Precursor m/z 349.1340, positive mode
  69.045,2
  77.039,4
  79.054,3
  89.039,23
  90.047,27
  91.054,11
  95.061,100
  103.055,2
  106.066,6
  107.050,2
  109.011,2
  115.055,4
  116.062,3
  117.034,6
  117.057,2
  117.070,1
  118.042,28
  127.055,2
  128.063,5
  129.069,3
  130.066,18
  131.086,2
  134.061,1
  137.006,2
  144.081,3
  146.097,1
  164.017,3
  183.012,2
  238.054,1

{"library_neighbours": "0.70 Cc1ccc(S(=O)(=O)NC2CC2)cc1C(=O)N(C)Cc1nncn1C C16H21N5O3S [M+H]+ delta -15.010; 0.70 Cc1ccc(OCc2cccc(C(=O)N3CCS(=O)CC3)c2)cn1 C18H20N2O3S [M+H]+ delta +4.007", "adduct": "[M+H]+", "candidate_formulas": "C16H20N4O3S (+3.2 ppm), C8H16F4N8O3 (-4.1 ppm), C10H20ClF3N6O2 (-6.1 ppm), C19H22FO3P (-6.7 ppm), C21H20N2OS (-8.4 ppm); 86 CHNOPSFCl formulas within 10 ppm", "formula": "C16H20N4O3S", "fragments": "95.061 C5H7N2+; 90.047 C7H6+; 89.039 C7H5+", "smiles": "Cc1ccc(S(=O)(=O)NC2CC2)cc1C(=O)NC(C)c1ncc[nH]1", "name": "5-(cyclopropylsulfamoyl)-N-[(1R)-1-(1H-imidazol-2-yl)ethyl]-2-methylbenzamide", "instrument": "Bruker timsTOF Pro 2", "collision_energy": "60 eV"}
